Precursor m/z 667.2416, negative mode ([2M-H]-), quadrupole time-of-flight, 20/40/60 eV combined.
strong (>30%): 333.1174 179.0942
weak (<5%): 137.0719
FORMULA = C16H16F2N4O2
SMILES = Nc1nc(O)cc(C2CCN(C(=O)Cc3cccc(F)c3F)C2)n1
